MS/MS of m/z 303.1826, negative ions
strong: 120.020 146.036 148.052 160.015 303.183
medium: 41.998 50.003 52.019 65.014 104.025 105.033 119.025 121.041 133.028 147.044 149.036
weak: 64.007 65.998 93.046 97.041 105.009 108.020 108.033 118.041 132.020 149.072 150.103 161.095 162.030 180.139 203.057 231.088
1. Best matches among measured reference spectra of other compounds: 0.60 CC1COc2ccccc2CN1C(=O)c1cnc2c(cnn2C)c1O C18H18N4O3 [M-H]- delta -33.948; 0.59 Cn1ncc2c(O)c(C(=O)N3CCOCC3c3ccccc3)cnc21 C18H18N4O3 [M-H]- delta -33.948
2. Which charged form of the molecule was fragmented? [M-H]-
3. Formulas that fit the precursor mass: C16H24N4O2 (-0.2 ppm), C16H32OS2 (+1.4 ppm), C15H28O6 (+4.2 ppm); 8 CHNOPSFCl formulas within 5 ppm
4. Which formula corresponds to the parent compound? C16H24N4O2
5. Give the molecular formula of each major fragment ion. 160.015 C7H2N3O2-, 148.052 C7H6N3O-, 146.036 C7H4N3O-
6. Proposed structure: Cc1nn2cc[nH]c(=O)c2c1C(=O)N(CC(C)C)CC(C)C
7. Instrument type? Orbitrap ID-X, MSn scans merged into one pseudo-MS2
8. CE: merged NCE 20/40/60
